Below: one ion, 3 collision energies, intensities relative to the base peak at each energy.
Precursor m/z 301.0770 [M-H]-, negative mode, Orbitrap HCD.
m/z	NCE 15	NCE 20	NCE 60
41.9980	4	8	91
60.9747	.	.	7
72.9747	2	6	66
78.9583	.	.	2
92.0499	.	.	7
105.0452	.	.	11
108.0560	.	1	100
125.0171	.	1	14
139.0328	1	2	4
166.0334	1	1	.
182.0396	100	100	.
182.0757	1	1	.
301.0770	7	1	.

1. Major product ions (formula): 182.0396 C7H8N3OS-; 125.0171 C5H5N2S-; 105.0452 C6H5N2-; 72.9747 C2HOS-; 41.9980 CNO-
2. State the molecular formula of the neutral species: C14H14N4O2S
3. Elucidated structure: Cc1ccc(SCC(=O)NC(=O)Nc2ccccc2)nn1
